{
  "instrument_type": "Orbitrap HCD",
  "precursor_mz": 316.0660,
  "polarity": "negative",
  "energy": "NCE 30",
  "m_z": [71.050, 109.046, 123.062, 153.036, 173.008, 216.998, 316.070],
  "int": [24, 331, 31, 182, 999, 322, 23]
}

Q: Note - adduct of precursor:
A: [M-H]-
Q: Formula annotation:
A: C13H16FNO5S
Q: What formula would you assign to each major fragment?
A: 216.998 C8H6FO4S-; 173.008 C7H6FO2S-; 153.036 C8H6FO2-; 109.046 C7H6F-
Q: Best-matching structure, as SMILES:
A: CCC1(O)CN(S(=O)(=O)c2cc(C(=O)O)cc(F)c2C)C1
